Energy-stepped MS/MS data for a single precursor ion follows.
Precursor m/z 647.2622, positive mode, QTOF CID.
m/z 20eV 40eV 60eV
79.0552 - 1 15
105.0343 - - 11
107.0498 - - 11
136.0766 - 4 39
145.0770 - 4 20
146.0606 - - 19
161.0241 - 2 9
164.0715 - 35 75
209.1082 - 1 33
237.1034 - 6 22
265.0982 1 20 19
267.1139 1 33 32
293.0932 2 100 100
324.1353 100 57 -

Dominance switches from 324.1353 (C18H18N3O3+) to 293.0932 (C17H13N2O3+) across the collision energy range.
{"adduct": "[2M+H]+", "formula": "C18H17N3O3", "smiles": "CNC(=O)c1cccc(OCc2nc(-c3cccc(C)c3)no2)c1"}
